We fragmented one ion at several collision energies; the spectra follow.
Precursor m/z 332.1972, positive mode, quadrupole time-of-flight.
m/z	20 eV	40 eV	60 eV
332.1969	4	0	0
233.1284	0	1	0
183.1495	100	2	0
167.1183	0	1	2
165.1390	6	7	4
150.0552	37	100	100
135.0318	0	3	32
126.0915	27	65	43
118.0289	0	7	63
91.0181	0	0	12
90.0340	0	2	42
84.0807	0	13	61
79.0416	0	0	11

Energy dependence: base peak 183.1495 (C10H19N2O+) at low CE -> 150.0552 (C8H8NO2+) at high CE.
1. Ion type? [M+H]+
2. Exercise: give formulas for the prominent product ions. 183.1495 C10H19N2O+; 150.0552 C8H8NO2+; 135.0318 C7H5NO2+; 126.0915 C7H12NO+; 118.0289 C7H4NO+; 91.0181 C6H3O+; 90.0340 C6H4N+; 84.0807 C5H10N+
3. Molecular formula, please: C18H25N3O3
4. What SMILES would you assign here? COc1cc(CC(=O)N2CCCC2CN(C(C)=O)C2CC2)ccn1
